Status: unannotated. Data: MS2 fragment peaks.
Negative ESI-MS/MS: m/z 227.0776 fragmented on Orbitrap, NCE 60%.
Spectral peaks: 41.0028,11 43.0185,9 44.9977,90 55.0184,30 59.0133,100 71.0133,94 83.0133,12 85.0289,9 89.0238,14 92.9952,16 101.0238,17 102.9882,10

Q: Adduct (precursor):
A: [M+HCOO]-
Q: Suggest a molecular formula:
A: C6H14O6
Q: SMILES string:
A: OCC(O)C(O)C(O)C(O)CO
Q: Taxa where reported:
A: Theonella swinhoei, Aronia melanocarpa, Schefflera bodinieri and 87 more
